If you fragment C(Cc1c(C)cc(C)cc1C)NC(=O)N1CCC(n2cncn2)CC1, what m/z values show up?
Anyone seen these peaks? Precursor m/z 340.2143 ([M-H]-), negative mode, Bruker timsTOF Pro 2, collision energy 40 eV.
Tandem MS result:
faint (≤ 5 %): m/z 145.104
moderate (5–30 %): m/z 68.025	133.100
intense (> 30 %): m/z 124.087
